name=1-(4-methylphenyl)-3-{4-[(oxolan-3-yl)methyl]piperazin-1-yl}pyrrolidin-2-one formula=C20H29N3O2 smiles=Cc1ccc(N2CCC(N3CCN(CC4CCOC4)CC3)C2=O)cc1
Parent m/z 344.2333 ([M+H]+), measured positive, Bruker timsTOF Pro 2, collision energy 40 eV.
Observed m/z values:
MEDIUM, 5–30 % at m/z 97.0770 [C5H9N2+] 98.0845 [C5H10N2+] 99.0924 [C5H11N2+] 112.1004 [C6H12N2+] 127.1238 [C7H15N2+] 128.1077 [C7H14NO+] 171.1496 [C9H19N2O+] 174.0918 [C11H12NO+] 187.1238 [C12H15N2+] 215.1184 [C13H15N2O+] 217.1345 [C13H17N2O+] 272.1766 [C16H22N3O+].
LARGE, > 30 % at m/z 120.0814 [C8H10N+] 168.1264 [C9H16N2O+] 197.1652 [C11H21N2O+] 344.2346 [C20H30N3O2+].
CCS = 185.6
